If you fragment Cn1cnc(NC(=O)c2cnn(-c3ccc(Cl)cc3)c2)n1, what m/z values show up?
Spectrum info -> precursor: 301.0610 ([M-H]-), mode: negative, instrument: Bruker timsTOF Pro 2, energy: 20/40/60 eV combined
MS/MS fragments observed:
> 30 %: [177.023, 301.063]
5–30 %: [126.011, 150.011, 274.050]
≤ 5 %: [82.029, 121.051]
